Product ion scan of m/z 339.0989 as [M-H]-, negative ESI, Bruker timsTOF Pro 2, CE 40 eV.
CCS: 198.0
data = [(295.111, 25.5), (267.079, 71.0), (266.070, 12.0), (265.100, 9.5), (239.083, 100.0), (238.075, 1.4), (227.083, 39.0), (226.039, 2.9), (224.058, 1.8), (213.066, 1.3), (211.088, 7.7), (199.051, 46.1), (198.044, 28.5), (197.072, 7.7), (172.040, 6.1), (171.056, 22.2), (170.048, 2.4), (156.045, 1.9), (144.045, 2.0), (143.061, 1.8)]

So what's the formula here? C18H16N2O5. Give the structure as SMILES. O=C(O)C1CC1C(=O)Nc1cccc(-c2ccc3c(c2)OCCO3)n1.
